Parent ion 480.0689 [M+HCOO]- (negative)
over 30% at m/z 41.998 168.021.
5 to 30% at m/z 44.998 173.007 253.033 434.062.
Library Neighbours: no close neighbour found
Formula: C21H19ClFNO4S
Fragments: 434.062 C21H18ClFNO4S-, 41.998 CNO-
Smiles: Cc1cc(S(=O)(=O)C(CNC(=O)Cc2ccc(Cl)cc2)c2ccco2)ccc1F
Instrument: Orbitrap ID-X
Collision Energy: NCE 15%
